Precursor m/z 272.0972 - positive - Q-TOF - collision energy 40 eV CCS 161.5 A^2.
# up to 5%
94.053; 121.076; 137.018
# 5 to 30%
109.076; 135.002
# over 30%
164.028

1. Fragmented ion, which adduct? [M+H]+
2. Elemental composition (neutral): C13H13N5S
3. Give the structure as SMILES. Cn1cnc2c1CCN(c1ncnc3ccsc13)C2
4. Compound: 1-methyl-5-{thieno[3,2-d]pyrimidin-4-yl}-1H,4H,5H,6H,7H-imidazo[4,5-c]pyridine
